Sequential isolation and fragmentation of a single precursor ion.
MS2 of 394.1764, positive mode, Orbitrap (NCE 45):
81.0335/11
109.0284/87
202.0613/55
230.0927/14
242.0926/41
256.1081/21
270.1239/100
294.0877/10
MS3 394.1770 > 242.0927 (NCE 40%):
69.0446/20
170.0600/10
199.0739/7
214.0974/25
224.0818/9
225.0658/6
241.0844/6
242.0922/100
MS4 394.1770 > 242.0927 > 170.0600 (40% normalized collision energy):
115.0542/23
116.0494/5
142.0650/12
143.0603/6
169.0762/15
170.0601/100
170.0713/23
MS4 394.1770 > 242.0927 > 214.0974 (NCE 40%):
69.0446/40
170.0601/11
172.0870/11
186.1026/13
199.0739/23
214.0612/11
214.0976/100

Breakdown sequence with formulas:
C22H24N3O4+ -(C9H12O2)-> C13H12N3O2+ -(CO)-> C12H12N3O+
Q: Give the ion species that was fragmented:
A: [M+H]+
Q: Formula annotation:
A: C22H23N3O4
Q: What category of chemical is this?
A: Diazines / Pyrimidines and pyrimidine derivatives
Q: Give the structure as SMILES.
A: C=C(C)COc1ccc(-c2nc(N)ncc2Oc2ccccc2OCC)c(O)c1
